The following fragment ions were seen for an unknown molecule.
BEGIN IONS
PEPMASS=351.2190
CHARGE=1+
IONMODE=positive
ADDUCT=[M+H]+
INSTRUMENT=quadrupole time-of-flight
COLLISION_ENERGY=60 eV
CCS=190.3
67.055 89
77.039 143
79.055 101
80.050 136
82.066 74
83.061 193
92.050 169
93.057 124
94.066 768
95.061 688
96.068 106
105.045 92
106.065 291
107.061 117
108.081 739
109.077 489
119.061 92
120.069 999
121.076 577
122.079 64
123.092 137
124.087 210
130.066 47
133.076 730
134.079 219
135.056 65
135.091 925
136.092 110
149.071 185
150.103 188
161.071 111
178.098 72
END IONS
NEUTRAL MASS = 350.2107
PRECURSOR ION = C21H27N4O+
FRAGMENTS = 135.091 C8H11N2+, 120.069 C7H8N2+, 94.066 C6H8N+
FORMULA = C21H26N4O
RDBE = 11
GROUPS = amide; secondary amine; benzene ring; pyrrolidine; imidazole
SMILES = Cn1cnc(C2CNCC2C(=O)N2CC3(CCCC3)c3ccccc32)c1
